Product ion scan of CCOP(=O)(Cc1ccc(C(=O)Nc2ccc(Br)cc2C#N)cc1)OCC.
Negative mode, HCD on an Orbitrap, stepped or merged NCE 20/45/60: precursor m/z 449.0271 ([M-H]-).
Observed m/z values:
[
449.025 <1.000>;
374.952 <0.439>;
194.956 <0.349>;
62.964 <0.279>;
78.959 <0.240>;
78.919 <0.139>;
392.963 <0.085>;
311.989 <0.067>
]
